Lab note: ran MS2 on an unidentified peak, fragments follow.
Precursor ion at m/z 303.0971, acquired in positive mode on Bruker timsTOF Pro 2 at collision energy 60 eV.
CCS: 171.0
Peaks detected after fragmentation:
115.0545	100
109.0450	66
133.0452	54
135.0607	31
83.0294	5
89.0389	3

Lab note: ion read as [M+H]+, so M = 303.0971 - 1.0073 = 302.0898 Da.
52 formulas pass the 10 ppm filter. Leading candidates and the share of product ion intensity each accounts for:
C11H10F4N6 -1.6 ppm, 100%
C21H12F2 -2.9 ppm, 100%
C16H15FN2OS +3.0 ppm, 100%
C18H13F3O -6.7 ppm, 100%
The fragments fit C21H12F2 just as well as C16H15FN2OS, but the true formula is C16H15FN2OS (+3.0 ppm, RDBE 10).
Interpreting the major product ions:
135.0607 C9H8F+, loss of C7H8N2OS
133.0452 C9H6F+, loss of C7H10N2OS
115.0545 C9H7+, loss of C7H9FN2OS
109.0450 C7H6F+, loss of C9H10N2OS; fluorobenzyl
89.0389 C7H5+, loss of C9H11FN2OS
These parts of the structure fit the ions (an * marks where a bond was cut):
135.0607 *C1(c2ccc(F)cc2)CC1
133.0452 *C1(c2ccc(F)cc2)CC1
115.0545 *c1ccc(C2(*)CC2)cc1
The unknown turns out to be N-(4-cyclopropyl-1,3-thiazol-2-yl)-1-(4-fluorophenyl)cyclopropane-1-carboxamide; its formula is C16H15FN2OS and its SMILES is c1(NC(=O)C2(c3ccc(F)cc3)CC2)nc(C2CC2)cs1.
